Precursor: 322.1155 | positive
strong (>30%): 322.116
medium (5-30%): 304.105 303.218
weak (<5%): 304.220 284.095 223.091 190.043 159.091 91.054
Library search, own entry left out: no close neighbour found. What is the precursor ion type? [M+H]+. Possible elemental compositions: C8H18F3N5O3S (-0.1 ppm), C16H14F3N3O (-2.1 ppm), C18H18ClF2N (-4.2 ppm), C10H19ClF3N3O3 (+4.7 ppm), C11H12FN9O2 (-4.9 ppm); 27 CHNOPSFCl formulas within 5 ppm. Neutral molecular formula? C16H14F3N3O. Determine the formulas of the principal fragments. 304.105 C16H13F3N3+. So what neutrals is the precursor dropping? H2O (water) to 304.105. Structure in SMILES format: Cc1nc(C(=O)N2c3ccccc3CC2C)cc(C(F)(F)F)n1. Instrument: Orbitrap ID-X. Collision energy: 20% (normalized).
